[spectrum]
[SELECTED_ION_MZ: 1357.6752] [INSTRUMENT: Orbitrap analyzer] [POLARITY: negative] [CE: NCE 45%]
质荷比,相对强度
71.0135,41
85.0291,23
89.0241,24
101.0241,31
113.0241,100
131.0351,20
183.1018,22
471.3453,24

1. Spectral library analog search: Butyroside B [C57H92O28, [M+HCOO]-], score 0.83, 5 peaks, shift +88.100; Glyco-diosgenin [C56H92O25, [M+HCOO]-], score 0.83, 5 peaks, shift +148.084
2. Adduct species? [M-H]-
3. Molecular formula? C67H106O28
4. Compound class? Prenol lipids / Terpene glycosides
5. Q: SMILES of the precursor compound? C=CC(C)(O)CCC=C(C)C(=O)OC1CC2(C(=O)O)CCC3(C)C(=CCC4C5(C)CCC(OC6OC(COC7OCC(O)C(O)C7O)C(O)C(OC7OCC(O)C(O)C7O)C6OC6OC(CO)C(O)C(O)C6OC6OCC(O)C(O)C6O)C(C)(C)C5CCC43C)C2CC1(C)C
